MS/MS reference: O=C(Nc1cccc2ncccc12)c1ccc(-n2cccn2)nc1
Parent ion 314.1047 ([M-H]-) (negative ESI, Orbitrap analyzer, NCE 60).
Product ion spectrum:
Big peaks (above 30% of base peak): 67.0295 | Mid-size peaks (5-30%): 169.0398 / 144.0559 / 117.0452 | Small peaks (below 5%): 41.9980
